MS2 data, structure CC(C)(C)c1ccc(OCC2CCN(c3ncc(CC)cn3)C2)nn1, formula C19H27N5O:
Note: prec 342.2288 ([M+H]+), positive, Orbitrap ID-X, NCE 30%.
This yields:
strong (>30%): 190.1337 [C11H16N3+] 136.0868 [C7H10N3+]
medium (5-30%): 342.2285 [C19H28N5O+] 121.0646
weak (<5%): 149.0706 [C8H9N2O+] 162.1027 [C9H12N3+] 177.0658
